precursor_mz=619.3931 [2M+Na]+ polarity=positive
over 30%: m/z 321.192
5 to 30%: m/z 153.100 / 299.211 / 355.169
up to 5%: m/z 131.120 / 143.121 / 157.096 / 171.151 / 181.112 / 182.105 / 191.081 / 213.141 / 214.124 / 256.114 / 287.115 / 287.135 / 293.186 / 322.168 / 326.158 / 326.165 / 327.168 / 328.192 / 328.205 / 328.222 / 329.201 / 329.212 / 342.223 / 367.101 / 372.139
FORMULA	C14H26N4O3
FRAGMENTS	153.100 C6H14N2NaO+
GROUPS	amide, urea
SMILES	CCN(CC)C(=O)CNC(=O)NCC(=O)NC1CCCC1
INSTRUMENT	Bruker timsTOF Pro 2
COLLISION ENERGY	40 eV
CCS	243.0
